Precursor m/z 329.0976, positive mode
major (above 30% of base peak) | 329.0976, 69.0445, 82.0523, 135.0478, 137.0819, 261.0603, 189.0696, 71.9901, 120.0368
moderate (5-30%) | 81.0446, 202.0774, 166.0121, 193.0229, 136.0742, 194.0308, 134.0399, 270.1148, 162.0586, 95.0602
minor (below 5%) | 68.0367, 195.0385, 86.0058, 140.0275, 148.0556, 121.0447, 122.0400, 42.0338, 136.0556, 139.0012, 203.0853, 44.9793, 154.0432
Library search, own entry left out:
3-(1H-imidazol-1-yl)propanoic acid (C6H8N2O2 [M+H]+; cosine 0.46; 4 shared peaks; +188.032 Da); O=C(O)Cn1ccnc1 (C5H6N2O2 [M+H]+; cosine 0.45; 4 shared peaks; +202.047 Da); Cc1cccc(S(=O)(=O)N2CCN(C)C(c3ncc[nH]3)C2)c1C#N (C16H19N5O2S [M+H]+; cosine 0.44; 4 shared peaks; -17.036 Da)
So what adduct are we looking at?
[M+H]+
Best-fit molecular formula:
C15H13FN6S
What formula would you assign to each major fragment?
261.0603 C12H10FN4S+; 95.0602 C5H7N2+; 82.0523 C4H6N2+; 81.0446 C4H5N2+; 69.0445 C3H5N2+; 68.0367 C3H4N2+
Propose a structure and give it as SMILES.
Fc1ccc(-c2cn3nc(NCCn4ccnc4)sc3n2)cc1
Instrument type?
Orbitrap ID-X
CE:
stepped or merged NCE 20/30/60
